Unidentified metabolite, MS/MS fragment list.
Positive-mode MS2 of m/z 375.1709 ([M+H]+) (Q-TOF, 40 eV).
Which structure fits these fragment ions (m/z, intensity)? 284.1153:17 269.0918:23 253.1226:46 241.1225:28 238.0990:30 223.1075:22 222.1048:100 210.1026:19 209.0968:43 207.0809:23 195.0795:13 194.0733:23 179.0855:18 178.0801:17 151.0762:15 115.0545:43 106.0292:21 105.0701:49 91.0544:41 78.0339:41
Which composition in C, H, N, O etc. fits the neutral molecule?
C23H22N2O3
In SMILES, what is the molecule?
c1(C2c3cc(OC)c(OC)cc3CCN2C(=O)c2ccccn2)ccccc1
What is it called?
6,7-dimethoxy-1-phenyl-2-(pyridine-2-carbonyl)-1,2,3,4-tetrahydroisoquinoline
